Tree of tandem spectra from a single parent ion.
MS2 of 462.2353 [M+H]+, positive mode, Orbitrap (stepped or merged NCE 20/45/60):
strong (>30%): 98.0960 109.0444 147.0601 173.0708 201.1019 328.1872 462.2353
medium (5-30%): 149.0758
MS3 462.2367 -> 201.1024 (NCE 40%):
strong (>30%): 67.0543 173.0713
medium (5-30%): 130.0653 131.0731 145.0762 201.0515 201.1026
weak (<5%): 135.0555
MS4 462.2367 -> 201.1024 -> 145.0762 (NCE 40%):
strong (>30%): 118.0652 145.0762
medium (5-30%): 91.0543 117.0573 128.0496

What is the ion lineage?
C28H30F2N3O+ -(C16H17F2N)-> C12H13N2O+ -(C3H4O)-> C9H9N2+
Which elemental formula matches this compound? C28H29F2N3O. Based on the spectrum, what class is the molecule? Benzenoids > Benzene and substituted derivatives > Diphenylmethanes. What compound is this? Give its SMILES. c1cc(C(CCCN2CCC(n3c(=O)[nH]c4ccccc43)CC2)c2ccc(F)cc2)ccc1F. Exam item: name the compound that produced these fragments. pimozide.
